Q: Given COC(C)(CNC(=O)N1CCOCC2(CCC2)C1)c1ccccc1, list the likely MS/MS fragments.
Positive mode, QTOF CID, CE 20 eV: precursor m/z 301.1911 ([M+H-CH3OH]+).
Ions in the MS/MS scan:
strong (>30%): 142.1230 301.1912
medium (5-30%): 88.0411 201.1027
